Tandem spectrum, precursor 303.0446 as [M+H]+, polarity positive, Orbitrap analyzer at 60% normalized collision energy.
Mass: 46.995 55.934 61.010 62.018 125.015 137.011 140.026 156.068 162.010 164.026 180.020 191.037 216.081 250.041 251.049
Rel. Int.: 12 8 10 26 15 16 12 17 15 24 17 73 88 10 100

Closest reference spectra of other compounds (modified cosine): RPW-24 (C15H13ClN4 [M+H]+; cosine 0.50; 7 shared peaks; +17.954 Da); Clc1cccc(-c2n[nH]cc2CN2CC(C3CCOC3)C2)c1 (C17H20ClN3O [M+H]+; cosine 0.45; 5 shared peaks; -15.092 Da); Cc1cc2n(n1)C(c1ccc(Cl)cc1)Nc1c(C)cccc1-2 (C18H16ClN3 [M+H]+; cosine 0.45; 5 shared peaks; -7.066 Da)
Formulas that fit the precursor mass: C10H17F2O2PS2 (-0.8 ppm), C16H12Cl2N2 (-1.4 ppm), C8H9F3N2O7 (+3.8 ppm), C10H10N2O9 (-4.3 ppm), C12H13ClFN2O2P (-4.6 ppm); 33 CHNOPSFCl formulas within 5 ppm
Composition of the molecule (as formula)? C16H12Cl2N2
Characteristic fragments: 125.015 = chlorobenzyl
Predicted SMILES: Clc1ccc(Cc2cc3ccc(Cl)cc3nc2N)cc1
